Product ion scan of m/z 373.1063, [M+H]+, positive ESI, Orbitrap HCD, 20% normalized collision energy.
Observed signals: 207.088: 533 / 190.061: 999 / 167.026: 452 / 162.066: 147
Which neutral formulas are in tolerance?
C18H17ClN4O3 (+0.3 ppm), C10H19Cl2FN8O2 (-0.5 ppm), C13H14F2N6O5 (-0.9 ppm), C11H14ClFN10O2 (+4.4 ppm); 72 CHNOPSFCl formulas within 5 ppm
Suggest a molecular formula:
C18H17ClN4O3
What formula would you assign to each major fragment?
207.088 C9H11N4O2+; 190.061 C9H8N3O2+; 167.026 C9H8ClO+; 162.066 C8H8N3O+
Structure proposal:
Cc1nc2cc[nH]n2c(=O)c1CC(=O)NC1CCOc2c(Cl)cccc21
